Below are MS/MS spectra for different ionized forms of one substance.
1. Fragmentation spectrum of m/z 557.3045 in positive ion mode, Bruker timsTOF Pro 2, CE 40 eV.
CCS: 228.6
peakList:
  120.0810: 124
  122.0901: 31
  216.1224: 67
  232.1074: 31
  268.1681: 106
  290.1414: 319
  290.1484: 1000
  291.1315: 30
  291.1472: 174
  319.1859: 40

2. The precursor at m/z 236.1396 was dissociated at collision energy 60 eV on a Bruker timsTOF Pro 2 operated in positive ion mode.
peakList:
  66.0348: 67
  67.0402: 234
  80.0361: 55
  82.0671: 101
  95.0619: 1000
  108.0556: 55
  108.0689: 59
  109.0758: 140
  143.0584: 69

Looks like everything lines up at 267.1576 from 557.3045 as [2M+Na]+, 267.1585 from 236.1396 as [M+H-CH3OH]+ neutral.
Question: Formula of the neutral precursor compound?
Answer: C13H21N3O3
Question: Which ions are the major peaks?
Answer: from the [M+H-CH3OH]+ precursor, 108.0556 C5H6N3+, 95.0619 C5H7N2+, 80.0361 C4H4N2+, 67.0402 C4H5N+, 66.0348 C4H4N+
Question: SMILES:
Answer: n1ccc(CC(=O)N2CC(OC)CC2COC)n1C
